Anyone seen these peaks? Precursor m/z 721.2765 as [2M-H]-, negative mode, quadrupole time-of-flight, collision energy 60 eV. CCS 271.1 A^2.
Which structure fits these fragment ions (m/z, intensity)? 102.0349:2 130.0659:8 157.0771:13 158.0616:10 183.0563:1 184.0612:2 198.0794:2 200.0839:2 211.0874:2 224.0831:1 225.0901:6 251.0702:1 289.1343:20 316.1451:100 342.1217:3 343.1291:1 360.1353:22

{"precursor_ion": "C42H37N6O6-", "formula": "C21H19N3O3", "rdbe": "14", "smiles": "O=C(O)C1Cc2ccccc2CN1C(=O)c1cnn(Cc2ccccc2)c1"}
